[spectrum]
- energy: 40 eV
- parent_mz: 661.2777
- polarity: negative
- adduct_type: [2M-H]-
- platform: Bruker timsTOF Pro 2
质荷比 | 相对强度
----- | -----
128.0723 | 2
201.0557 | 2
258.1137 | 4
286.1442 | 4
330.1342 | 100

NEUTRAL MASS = 331.1420
FORMULA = C18H21NO5
SMILES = O=C(O)C1CCCCN1C(=O)C1CC1c1ccc2c(c1)OCCO2
